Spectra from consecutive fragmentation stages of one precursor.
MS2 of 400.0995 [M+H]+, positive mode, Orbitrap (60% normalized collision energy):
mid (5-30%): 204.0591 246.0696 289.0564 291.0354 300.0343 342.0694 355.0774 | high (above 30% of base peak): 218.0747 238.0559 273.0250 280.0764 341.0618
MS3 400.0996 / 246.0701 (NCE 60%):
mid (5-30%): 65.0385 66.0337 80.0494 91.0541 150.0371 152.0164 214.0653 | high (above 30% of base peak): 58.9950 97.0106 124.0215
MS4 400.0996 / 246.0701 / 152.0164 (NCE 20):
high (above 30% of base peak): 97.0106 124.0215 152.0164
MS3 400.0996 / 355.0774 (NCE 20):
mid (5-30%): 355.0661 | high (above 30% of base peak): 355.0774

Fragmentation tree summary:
C19H19ClN5OS+, minus C7H7ClN2 gives C12H12N3OS+
C19H19ClN5OS+, minus CH3NO gives C18H16ClN4S+
Predicted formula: C19H18ClN5OS. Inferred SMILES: Cc1sc2c(c1C)C(c1ccc(Cl)cc1)=NC(CC(N)=O)c1nnc(C)n1-2.
